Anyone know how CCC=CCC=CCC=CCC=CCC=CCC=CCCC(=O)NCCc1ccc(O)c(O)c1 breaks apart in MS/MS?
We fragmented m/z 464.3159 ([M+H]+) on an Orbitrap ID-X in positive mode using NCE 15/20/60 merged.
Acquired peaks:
# m/z, интенсивность, отнесение
55.0541, 7, C4H7+
67.0540, 18, C5H7+
79.0540, 18, C6H7+
81.0697, 11, C6H9+
91.0541, 61, C7H7+
93.0697, 14, C7H9+
95.0853, 6, C7H11+
105.0698, 15, C8H9+
117.0697, 9, C9H9+
119.0490, 20, C8H7O+
119.0854, 9, C9H11+
121.1010, 5, C9H13+
129.0698, 7, 
131.0855, 10, C10H11+
133.1011, 5, C10H13+
137.0597, 100, C8H9O2+
145.1012, 6, C11H13+
154.0863, 64, C8H12NO2+
269.2276, 5, C20H29+
464.3189, 7, 
